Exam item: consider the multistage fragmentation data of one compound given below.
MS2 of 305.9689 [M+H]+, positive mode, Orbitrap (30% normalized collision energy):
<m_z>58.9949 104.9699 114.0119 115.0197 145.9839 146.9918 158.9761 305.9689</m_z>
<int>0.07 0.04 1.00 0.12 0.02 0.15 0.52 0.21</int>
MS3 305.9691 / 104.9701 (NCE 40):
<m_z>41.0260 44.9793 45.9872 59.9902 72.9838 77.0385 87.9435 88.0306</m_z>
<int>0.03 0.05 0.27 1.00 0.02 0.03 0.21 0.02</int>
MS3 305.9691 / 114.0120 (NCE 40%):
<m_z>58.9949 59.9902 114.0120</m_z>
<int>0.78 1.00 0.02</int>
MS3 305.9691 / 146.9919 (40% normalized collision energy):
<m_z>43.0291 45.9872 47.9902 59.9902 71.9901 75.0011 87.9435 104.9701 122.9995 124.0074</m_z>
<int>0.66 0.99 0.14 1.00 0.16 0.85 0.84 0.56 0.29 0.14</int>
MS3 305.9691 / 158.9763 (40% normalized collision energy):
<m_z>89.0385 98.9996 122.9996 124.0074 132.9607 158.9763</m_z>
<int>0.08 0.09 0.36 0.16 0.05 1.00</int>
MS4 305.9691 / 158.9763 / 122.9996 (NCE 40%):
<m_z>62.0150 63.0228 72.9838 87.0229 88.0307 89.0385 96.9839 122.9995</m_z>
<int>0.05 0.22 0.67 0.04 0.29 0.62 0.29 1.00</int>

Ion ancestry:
C10H10Cl2N3S2+, minus C7H6Cl2S gives C3H4N3S+
C10H10Cl2N3S2+, minus C7H5Cl2 gives C3H5N3S2+
C10H10Cl2N3S2+, minus C3H5N3S2 gives C7H5Cl2+, minus ClH gives C7H4Cl+
FORMULA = C10H9Cl2N3S2
SMILES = Nc1nnc(CSCc2ccc(Cl)cc2Cl)s1
